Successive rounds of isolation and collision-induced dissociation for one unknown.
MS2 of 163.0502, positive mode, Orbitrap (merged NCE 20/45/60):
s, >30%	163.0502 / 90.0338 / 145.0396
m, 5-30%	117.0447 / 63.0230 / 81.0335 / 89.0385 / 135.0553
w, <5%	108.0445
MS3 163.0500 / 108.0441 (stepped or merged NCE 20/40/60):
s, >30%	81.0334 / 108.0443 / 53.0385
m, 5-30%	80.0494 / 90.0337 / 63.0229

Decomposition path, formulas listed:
C8H7N2O2+, minus C2HNO gives C6H6NO+
Q: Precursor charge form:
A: [M+H]+
Q: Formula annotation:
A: C8H6N2O2
Q: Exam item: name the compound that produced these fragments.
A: Indazole-3-carboxylic acid
Q: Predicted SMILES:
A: O=C(O)c1n[nH]c2ccccc12
